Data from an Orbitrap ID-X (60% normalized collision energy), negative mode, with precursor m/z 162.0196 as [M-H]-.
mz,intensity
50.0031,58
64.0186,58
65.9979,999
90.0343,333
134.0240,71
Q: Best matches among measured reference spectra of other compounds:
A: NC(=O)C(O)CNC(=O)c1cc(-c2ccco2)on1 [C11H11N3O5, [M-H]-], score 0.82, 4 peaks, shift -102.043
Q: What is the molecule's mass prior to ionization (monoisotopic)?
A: 163.0269
Q: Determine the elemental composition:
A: C8H5NO3
Q: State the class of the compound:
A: Indoles and derivatives
Q: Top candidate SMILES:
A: O=C1Nc2cc(O)ccc2C1=O
